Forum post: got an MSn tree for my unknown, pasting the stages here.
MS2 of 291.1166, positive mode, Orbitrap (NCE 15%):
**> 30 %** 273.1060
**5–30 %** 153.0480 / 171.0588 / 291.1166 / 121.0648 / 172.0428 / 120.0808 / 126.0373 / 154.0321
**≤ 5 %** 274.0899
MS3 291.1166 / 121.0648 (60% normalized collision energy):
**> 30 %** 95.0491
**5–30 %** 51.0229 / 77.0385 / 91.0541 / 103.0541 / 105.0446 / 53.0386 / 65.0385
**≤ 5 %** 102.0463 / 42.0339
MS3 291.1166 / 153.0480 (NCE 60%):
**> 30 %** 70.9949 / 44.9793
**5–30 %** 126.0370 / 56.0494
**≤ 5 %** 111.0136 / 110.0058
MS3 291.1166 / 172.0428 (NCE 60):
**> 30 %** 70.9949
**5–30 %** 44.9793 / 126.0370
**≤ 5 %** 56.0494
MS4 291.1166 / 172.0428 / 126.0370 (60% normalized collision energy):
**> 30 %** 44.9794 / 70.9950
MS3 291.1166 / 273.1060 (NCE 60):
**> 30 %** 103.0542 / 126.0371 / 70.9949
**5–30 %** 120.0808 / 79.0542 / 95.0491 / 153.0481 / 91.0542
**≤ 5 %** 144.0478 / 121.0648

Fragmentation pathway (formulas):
C15H19N2O2S+, minus C7H10N2OS gives C8H9O+
C15H19N2O2S+, minus C8H10O2 gives C7H9N2S+
C15H19N2O2S+, minus H2O gives C15H17N2OS+
{"adduct": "[M+H]+", "formula": "C15H18N2O2S", "smiles": "CCc1nc(CC(=O)NC(CO)c2ccccc2)cs1"}
